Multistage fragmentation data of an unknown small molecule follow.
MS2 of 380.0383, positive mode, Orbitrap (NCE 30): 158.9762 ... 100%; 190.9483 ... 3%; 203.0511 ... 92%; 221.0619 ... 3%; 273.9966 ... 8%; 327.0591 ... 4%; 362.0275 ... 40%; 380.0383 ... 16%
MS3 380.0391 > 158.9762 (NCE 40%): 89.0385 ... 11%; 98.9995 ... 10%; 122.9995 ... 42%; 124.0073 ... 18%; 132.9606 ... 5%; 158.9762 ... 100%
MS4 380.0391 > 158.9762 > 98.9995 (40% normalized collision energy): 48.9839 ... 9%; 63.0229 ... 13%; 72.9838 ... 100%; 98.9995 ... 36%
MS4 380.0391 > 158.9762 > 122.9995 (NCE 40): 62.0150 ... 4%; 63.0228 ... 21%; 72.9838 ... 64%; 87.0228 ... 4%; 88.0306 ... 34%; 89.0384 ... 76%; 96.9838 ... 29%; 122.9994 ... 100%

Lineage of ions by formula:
C17H16Cl2N3OS+ -(C10H11N3OS)-> C7H5Cl2+ -(C2HCl)-> C5H4Cl+
C17H16Cl2N3OS+ -(C10H11N3OS)-> C7H5Cl2+ -(ClH)-> C7H4Cl+
Fragmented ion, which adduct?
[M+H]+
Which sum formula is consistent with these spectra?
C17H15Cl2N3OS
Structure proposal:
Cn1c(SCc2c(Cl)cccc2Cl)nnc1C(O)c1ccccc1
